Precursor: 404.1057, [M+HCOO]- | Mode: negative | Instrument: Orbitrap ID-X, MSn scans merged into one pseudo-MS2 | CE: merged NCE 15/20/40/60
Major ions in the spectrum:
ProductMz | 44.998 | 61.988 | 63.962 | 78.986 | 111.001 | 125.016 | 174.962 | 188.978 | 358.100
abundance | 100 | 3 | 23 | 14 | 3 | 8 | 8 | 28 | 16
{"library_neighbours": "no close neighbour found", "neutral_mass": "359.1070", "candidate_formulas": "C15H22ClN3O3S (+1.3 ppm), C14H24Cl2FNO4 (+2.4 ppm), C11H21NO12 (+3.1 ppm), C13H27ClNO4PS (-3.3 ppm); 50 CHNOPSFCl formulas within 5 ppm", "formula": "C15H22ClN3O3S", "precursor_ion": "C16H23ClN3O5S-", "rdbe": "6", "smiles": "CCN1CCN(C(=O)NCCS(=O)(=O)c2ccc(Cl)cc2)CC1"}
